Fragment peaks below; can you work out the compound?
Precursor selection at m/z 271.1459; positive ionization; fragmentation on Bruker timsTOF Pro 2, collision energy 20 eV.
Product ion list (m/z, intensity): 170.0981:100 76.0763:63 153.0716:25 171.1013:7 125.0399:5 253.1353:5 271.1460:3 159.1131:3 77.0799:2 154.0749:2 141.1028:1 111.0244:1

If [M+H]+ is correct, the neutral compound is 271.1459 - 1.0073 = 270.1386 Da.
Searched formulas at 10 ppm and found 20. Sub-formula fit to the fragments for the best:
C13H19FN2O3 +2.4 ppm, 99%
C7H20FN6O2P +6.2 ppm, 96%
C16H18N2O2 +6.6 ppm, 96%
C11H16F2N6 -6.8 ppm, 88%
C8H22N4O4S +9.1 ppm, 82%
Final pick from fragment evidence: C13H19FN2O3, at +2.4 ppm, RDBE 5.
So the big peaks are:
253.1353 C13H18FN2O2+, loss of water (H2O)
170.0981 C9H13FNO+, loss of C4H7NO2
153.0716 C9H10FO+, loss of C4H10N2O2
125.0399 C7H6FO+, loss of C6H14N2O2
76.0763 C3H10NO+, loss of C10H10FNO2
Answer: 1-[1-(4-fluorophenoxy)propan-2-yl]-3-[(2R)-2-hydroxypropyl]urea; C13H19FN2O3; CC(O)CNC(=O)NC(C)COc1ccc(F)cc1
Stereo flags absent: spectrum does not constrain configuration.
